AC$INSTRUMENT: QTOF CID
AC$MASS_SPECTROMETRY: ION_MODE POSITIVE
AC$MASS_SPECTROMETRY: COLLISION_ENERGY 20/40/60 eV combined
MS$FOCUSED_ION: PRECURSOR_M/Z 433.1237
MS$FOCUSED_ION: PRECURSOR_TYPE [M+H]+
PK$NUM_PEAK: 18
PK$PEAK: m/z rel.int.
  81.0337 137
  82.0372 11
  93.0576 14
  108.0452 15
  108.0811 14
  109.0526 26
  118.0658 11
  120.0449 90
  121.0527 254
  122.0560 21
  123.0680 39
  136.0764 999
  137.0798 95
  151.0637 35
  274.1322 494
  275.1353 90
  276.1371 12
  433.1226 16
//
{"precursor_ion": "C21H22FN2O5S+", "formula": "C21H21FN2O5S", "rdbe": "12", "smiles": "COc1ccccc1N(CC(=O)N(C)Cc1ccco1)S(=O)(=O)c1ccc(F)cc1"}
